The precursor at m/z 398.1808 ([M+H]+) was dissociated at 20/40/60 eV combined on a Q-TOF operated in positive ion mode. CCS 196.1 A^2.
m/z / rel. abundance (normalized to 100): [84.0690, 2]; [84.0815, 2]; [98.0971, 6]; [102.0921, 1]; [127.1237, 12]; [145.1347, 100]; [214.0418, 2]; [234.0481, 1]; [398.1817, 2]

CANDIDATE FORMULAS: C17H29F2NO5S (+0.2 ppm), C18H22F3N5O2 (+2.4 ppm), C18H30F3NOS2 (+3.6 ppm); 91 CHNOPSFCl formulas within 10 ppm
FORMULA: C18H22F3N5O2
SMILES: CC(O)CN1CCN(C(=O)Nc2cnn(-c3ccccc3)c2C(F)(F)F)CC1
NAME: 4-[(2S)-2-hydroxypropyl]-N-[1-phenyl-5-(trifluoromethyl)-1H-pyrazol-4-yl]piperazine-1-carboxamide
